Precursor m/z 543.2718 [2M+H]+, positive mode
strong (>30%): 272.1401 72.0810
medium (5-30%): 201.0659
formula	C15H17N3O2
precursor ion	C30H35N6O4+
smiles	CN(C(=O)NCc1cc(=O)[nH]c2ccccc12)C1CC1
instrument	Bruker timsTOF Pro 2
collision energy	20/40/60 eV combined
ccs	221.4
